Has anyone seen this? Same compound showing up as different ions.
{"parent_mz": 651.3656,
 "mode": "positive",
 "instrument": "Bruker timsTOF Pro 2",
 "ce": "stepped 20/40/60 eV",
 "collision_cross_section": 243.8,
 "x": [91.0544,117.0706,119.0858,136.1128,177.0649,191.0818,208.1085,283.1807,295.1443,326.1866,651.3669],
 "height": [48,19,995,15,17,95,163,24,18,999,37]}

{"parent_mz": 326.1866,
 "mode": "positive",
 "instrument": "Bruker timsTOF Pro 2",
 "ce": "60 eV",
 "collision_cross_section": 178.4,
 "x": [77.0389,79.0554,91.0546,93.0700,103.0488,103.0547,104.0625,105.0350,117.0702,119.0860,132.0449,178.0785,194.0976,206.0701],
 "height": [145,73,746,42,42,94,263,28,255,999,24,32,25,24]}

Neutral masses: 325.1792 from 651.3656 as [2M+H]+; 325.1793 from 326.1866 as [M+H]+.
Provide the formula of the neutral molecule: C19H23N3O2. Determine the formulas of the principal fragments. from the [M+H]+ precursor, 119.0860 C9H11+; 117.0702 C9H9+; 104.0625 C8H8+; 91.0546 C7H7+; 77.0389 C6H5+. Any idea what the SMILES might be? CCc1ccc(CNC(=O)NCc2cccc(C(=O)NC)c2)cc1. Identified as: 3-[({[(4-ethylphenyl)methyl]carbamoyl}amino)methyl]-N-methylbenzamide.
